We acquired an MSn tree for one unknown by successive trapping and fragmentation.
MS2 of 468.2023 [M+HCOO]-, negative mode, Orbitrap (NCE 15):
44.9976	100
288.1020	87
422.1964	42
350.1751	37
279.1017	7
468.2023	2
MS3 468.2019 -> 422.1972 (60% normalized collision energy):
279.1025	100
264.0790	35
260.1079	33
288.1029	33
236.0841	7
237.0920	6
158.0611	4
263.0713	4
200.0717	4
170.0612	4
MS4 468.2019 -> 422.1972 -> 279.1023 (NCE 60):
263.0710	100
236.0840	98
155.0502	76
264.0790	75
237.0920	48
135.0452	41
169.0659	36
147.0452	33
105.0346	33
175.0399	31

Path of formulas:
C26H30NO7- -(CH2O2)-> C25H28NO5- -(C7H13NO2)-> C18H15O3-
1. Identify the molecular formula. C25H29NO5
2. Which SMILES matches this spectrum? c1cccc(Cc2c(C)c3c(OC(C)C(=O)NCCCOC)cc(C)cc3oc2=O)c1
